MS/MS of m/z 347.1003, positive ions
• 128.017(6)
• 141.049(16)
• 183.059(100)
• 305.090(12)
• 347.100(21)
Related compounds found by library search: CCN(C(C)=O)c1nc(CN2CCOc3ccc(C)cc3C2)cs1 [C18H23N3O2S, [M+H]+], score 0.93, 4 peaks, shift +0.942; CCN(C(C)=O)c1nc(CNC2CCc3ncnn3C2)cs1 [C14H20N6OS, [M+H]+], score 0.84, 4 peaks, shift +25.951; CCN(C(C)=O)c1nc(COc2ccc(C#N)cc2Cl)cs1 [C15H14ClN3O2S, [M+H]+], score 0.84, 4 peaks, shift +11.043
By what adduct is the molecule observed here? [M+H]+
Formula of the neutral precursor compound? C16H18N4OS2
Fragment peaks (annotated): 305.090 C14H17N4S2+; 183.059 C8H11N2OS+; 141.049 C6H9N2S+
Total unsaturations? 10
Which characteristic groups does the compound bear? amide; nitrile; thioether; pyridine; thiazole
Best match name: N-(4-{[(3-cyano-4,6-dimethylpyridin-2-yl)sulfanyl]methyl}-1,3-thiazol-2-yl)-N-ethylacetamide
Report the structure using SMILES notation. c1(C)cc(C)c(C#N)c(SCc2csc(N(CC)C(C)=O)n2)n1
Which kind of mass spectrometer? Bruker timsTOF Pro 2
Collision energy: 20 eV
CCS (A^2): 179.0
